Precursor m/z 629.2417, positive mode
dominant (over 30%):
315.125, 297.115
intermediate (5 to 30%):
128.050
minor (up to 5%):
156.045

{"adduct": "[2M+H]+", "formula": "C19H14N4O", "smiles": "O=C(Nc1cccc(-c2ccn[nH]2)c1)c1ccc2ccccc2n1", "instrument": "Bruker timsTOF Pro 2", "collision_energy": "stepped 20/40/60 eV", "ccs": "260.9"}
